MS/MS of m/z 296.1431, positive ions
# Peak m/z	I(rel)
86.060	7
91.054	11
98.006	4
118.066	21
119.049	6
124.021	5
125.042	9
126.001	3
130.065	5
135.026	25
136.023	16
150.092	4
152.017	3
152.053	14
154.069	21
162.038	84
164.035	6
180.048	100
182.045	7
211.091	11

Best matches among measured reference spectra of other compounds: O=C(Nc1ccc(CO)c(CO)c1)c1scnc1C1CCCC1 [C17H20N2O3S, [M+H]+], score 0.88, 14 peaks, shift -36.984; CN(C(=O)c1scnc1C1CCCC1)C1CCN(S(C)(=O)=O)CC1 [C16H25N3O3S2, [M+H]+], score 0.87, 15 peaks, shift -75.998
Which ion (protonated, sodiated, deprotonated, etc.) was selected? [M+H]+
MONOISOTOPIC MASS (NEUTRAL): 295.1354
Which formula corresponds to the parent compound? C14H21N3O2S
Elemental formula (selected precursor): C14H22N3O2S+
What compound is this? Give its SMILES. CC(CC(N)=O)N(C)C(=O)c1scnc1C1CCCC1
MS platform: Bruker timsTOF Pro 2
CE: 40 eV
Collision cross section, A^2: 167.0
